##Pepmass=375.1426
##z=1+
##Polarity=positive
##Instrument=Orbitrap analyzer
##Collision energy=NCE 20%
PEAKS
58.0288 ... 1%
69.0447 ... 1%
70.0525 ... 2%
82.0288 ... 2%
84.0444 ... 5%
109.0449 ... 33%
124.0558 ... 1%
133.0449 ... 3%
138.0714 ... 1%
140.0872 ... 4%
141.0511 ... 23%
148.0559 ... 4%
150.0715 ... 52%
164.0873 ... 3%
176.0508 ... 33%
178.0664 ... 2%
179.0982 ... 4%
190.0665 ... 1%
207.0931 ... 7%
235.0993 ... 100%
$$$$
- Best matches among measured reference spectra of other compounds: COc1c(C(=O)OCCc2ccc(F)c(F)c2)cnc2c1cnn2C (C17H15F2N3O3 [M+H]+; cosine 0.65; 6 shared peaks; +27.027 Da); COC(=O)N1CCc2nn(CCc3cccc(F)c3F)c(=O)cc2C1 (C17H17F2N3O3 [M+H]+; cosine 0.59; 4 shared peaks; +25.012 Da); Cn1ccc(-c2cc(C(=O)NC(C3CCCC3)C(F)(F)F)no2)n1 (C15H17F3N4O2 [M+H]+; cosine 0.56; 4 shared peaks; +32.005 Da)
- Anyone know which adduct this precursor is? [M+H]+
- What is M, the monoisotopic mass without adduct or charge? 374.1354
- Give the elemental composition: C19H17F3N4O
- formula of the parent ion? C19H18F3N4O+
- Enter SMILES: c1ccc(F)cc1Cn1cc(C(=O)N(C)C(C)c2ccc(F)c(F)c2)nn1
